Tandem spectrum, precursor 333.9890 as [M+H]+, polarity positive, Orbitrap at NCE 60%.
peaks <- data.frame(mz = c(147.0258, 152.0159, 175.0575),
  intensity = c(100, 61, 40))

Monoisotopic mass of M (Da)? 332.9823
Composition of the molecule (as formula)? C15H12BrNOS
